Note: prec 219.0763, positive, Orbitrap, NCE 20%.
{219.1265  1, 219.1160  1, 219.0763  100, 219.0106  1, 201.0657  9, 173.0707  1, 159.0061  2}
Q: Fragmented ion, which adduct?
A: [M+H]+
Q: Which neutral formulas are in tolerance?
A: C9H12F2N2S (+0.4 ppm), C11H10N2O3 (-0.5 ppm), C8H14ClF3O (+2.3 ppm); 6 CHNOPSFCl formulas within 5 ppm
Q: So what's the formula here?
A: C11H10N2O3
Q: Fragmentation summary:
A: 201.0657 C11H9N2O2+
Q: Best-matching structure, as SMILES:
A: c1(C)ccc2c(=O)c(C(=O)O)cn(C)c2n1
Q: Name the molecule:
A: 1,7-dimethyl-4-oxo-1,4-dihydro-1,8-naphthyridine-3-carboxylic acid
